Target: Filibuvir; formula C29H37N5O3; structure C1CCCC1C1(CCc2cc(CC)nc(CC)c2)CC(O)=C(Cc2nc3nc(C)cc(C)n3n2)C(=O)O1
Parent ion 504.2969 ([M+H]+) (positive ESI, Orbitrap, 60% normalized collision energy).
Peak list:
162.1277(100)(C11H16N+)  149.1198(45)(C10H15N+)  203.0929(36)(C10H11N4O+)  175.0979(35)(C9H11N4+)  212.1435(22)(C15H18N+)  280.2064(15)(C20H26N+)  219.1241(9)(C11H15N4O+)  150.1277(8)(C10H16N+)  163.0978(8)(C8H11N4+)  188.1436(7)(C13H18N+)  229.0722(7)(C11H9N4O2+)  179.0928(6)  162.0899(6)(C8H10N4+)  174.1278(6)(C12H16N+)  242.1904(5)(C17H24N+)  147.1041(5)(C10H13N+)  200.1432(4)(C14H18N+)  81.0697(3)(C6H9+)  238.1593(3)(C17H20N+)  214.1589(3)(C15H20N+)
